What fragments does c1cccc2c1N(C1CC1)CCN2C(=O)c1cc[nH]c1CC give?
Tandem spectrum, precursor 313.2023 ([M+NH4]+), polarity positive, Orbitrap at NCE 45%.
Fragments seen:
strong (>30%): 154.122
medium (5-30%): 83.073 152.107 84.080 126.091 160.087 71.049
weak (<5%): 111.104 151.086 96.080 44.049 82.065 110.096 69.033 70.065 55.054 133.076 177.102 67.054 145.076
